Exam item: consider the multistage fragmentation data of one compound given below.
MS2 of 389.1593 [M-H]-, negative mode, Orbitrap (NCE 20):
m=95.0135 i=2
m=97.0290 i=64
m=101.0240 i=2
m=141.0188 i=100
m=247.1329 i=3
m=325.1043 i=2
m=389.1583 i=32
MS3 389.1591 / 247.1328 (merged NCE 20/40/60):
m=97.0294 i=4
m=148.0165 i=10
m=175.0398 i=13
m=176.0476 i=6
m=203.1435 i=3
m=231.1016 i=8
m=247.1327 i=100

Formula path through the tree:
C21H25O7-, minus C6H6O4 gives C15H19O3-
Question: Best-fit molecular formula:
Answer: C21H26O7
Question: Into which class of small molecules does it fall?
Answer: Naphthofurans
Question: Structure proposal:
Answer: CC1(C)CCCC2(C)C1C(OC(=O)C=CC=CC(=O)O)C=C1COC(=O)C12O
Question: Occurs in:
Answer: Aspergillus ustus
